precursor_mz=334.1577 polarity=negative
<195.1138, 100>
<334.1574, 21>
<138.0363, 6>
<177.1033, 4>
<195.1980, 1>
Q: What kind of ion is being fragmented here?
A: [M-H]-
Q: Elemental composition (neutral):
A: C17H22FN3O3
Q: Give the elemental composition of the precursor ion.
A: C17H21FN3O3-
Q: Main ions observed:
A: 195.1138 C10H15N2O2-; 177.1033 C10H13N2O-; 138.0363 C7H5FNO-
Q: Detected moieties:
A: amide, benzene ring, aryl fluoride
Q: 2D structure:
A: NC(=O)CC(NC(=O)c1ccccc1F)C(=O)NC1CCCCC1
Q: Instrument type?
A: Bruker timsTOF Pro 2
Q: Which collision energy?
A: 20 eV
Q: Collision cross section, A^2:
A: 182.6
